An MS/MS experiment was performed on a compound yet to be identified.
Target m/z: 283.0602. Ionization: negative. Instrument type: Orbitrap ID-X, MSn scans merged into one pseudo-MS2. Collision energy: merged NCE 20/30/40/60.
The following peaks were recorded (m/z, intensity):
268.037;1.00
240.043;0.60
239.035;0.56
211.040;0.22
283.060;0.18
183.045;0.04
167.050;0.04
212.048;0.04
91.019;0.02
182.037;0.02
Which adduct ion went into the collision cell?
[M-H]-
Molecular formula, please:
C16H12O5
Name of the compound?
Obtusifolin
Annotation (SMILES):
COc1c(O)c(C)cc2c1C(=O)c1c(O)cccc1C2=O
Genus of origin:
Senna
